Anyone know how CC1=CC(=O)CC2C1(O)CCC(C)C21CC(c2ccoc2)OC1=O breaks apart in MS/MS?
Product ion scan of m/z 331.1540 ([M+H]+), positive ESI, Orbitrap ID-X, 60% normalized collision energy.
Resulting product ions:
43.0178 14 C2H3O+
79.0539 13 C6H7+
81.0332 20 C5H5O+
91.0540 20 C7H7+
95.0489 12 C6H7O+
105.0696 34 C8H9+
121.0646 100 C8H9O+
133.0645 13 C9H9O+
158.0724 12 C11H10O+
171.1169 12 C13H15+
184.0884 78 C13H12O+
199.1118 51 C14H15O+
